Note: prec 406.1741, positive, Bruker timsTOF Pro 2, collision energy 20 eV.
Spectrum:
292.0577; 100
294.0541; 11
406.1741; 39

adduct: [M+H]+
formula: C19H27N5OS2
groups: amide; tertiary amine; thioether; piperazine; thiophene
smiles: CCN1CCN(C(=O)C(C)Sc2nnc(Cc3cccs3)n2C2CC2)CC1
